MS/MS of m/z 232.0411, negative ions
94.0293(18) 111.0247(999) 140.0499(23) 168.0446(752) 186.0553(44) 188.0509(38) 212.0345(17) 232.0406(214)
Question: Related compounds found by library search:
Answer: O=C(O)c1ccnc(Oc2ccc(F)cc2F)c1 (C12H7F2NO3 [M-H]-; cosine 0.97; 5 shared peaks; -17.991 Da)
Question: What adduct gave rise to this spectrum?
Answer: [M-H]-
Question: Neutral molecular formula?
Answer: C12H8FNO3
Question: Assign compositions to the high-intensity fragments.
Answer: 188.0509 C11H7FNO-; 168.0446 C11H6NO-; 111.0247 C6H4FO-
Question: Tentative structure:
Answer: c1cccc(Oc2ccc(C(=O)O)cn2)c1F
Question: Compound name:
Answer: 6-(2-fluorophenoxy)pyridine-3-carboxylic acid
Question: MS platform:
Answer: Orbitrap ID-X
Question: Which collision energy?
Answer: 20% (normalized)
